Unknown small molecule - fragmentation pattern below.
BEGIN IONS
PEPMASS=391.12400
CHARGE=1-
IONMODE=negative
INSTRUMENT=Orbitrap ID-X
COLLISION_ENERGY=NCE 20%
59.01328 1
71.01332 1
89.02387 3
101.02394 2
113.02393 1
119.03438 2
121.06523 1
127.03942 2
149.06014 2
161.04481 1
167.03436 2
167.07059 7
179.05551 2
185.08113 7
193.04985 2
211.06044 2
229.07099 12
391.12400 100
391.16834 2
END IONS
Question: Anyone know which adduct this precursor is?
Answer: [M-H]-
Question: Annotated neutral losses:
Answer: C6H10O5 (an anhydrohexose) to 229.07099
Question: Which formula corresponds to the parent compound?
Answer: C16H24O11
Question: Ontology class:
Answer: Prenol lipids
Question: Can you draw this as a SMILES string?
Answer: CC1(O)CC(O)C2C(C(=O)O)=COC(OC3OC(CO)C(O)C(O)C3O)C21
Question: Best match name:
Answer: Shanzhiside
